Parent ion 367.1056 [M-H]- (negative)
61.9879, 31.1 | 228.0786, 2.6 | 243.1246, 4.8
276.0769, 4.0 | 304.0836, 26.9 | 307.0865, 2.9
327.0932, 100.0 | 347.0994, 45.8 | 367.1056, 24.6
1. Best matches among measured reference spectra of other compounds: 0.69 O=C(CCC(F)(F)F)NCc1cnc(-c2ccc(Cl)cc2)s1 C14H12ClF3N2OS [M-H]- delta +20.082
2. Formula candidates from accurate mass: C13H19F3N4O3S (-0.3 ppm), C9H18F2N10S2 (+0.9 ppm), C16H18F2N4O2S (+2.8 ppm), C14H20F3N2O4P (+4.3 ppm), C16H13FN8O2 (-4.5 ppm); 57 CHNOPSFCl formulas within 5 ppm
3. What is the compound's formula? C13H19F3N4O3S
4. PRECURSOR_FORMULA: C13H18F3N4O3S-
5. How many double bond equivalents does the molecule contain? 5
6. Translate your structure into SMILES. Cc1nn(CC(F)(F)F)cc1C(=O)N1CCCC(CS(N)(=O)=O)C1
7. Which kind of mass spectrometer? Orbitrap ID-X
8. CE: 20% (normalized)
